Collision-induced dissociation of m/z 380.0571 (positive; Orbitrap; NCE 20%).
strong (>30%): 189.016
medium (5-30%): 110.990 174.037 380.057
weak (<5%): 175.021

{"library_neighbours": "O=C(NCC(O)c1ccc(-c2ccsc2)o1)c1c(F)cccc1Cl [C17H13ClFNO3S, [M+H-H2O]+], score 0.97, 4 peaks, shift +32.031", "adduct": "[M+H-H2O]+", "neutral_mass": "397.0596", "formula": "C18H14F3NO4S", "precursor_ion": "C18H13F3NO3S+", "fragments": "189.016 C8H4F3O2+", "smiles": "O=C(NCC(O)c1ccc(-c2cccs2)o1)c1ccc(OC(F)(F)F)cc1"}
